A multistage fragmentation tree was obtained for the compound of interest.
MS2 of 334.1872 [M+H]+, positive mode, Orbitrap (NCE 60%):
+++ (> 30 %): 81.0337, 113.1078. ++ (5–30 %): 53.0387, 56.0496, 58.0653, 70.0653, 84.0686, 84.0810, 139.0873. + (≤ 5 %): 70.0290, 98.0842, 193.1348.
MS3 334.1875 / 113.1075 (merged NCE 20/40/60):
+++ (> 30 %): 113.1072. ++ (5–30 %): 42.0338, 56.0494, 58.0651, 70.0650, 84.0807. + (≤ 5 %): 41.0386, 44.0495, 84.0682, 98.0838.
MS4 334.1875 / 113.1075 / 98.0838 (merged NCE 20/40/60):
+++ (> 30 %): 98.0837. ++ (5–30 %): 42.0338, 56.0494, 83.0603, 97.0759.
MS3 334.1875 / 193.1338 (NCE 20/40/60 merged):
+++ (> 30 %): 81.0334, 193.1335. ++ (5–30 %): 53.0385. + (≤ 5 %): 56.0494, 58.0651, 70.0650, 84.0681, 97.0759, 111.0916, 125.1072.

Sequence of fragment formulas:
C16H24N5O3+, minus C10H11N3O3 gives C6H13N2+, minus CH3 gives C5H10N2+
1. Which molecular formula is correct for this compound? C16H23N5O3
2. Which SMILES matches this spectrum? CCc1noc(C(C)N2CCN(C(=O)NCc3ccco3)CC2)n1
